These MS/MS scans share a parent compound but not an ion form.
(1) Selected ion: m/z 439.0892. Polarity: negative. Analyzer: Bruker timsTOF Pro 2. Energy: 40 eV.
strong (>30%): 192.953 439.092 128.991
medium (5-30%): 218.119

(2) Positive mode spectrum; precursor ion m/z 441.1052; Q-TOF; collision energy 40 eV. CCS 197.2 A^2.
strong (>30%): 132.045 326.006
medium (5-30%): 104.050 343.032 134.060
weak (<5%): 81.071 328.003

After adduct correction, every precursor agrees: 440.0965 from 439.0892 as [M-H]-, 440.0979 from 441.1052 as [M+H]+.
FORMULA	C20H22ClFN2O4S
FRAGMENTS	from the [M+H]+ precursor, 343.032 C14H13ClFN2O3S+, 326.006 C14H10ClFNO3S+, 134.060 C8H8NO+, 81.071 C6H9+
SMILES	O=C(NCC1CCCCO1)c1ccc(CNS(=O)(=O)c2ccc(F)c(Cl)c2)cc1
